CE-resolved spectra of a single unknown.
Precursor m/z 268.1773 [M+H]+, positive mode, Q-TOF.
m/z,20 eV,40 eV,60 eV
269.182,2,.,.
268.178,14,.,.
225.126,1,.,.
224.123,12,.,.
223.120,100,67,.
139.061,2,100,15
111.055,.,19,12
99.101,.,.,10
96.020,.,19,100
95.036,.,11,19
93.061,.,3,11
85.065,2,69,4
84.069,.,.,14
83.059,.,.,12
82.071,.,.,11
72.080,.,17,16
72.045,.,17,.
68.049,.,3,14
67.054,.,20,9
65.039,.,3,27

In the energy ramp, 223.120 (C10H15N4O2+) starts as the base peak and 96.020 (C3H2N3O+) ends as it.
{"formula": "C12H21N5O2", "smiles": "CN(C)CCN(CC1CCCO1)C(=O)c1c[nH]nn1"}
